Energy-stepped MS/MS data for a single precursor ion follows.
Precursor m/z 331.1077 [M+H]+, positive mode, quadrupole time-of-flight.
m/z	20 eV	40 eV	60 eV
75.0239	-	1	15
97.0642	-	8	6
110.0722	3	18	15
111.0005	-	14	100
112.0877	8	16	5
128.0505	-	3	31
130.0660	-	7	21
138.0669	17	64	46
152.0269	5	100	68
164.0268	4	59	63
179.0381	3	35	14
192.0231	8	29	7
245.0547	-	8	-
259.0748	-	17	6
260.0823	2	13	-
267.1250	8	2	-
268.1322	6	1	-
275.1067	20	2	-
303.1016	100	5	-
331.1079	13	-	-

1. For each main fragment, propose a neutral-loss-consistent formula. 138.0669 C6H8N3O+; 112.0877 C5H10N3+; 111.0005 C6H4Cl+; 110.0722 C5H8N3+; 75.0239 C6H3+
2. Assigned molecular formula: C15H15ClN6O
3. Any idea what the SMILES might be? c1(C(=O)Nc2cc(C)nn2C)nnn(-c2ccccc2Cl)c1C
